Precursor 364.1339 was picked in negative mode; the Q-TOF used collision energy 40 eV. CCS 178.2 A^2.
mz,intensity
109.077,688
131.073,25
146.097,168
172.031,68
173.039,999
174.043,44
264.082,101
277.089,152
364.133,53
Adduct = [M-H]-
Formula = C17H23N3O4S
Smiles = CCC(Cc1ccc(NS(=O)(=O)c2c(C)nn(C)c2C)cc1)C(=O)O
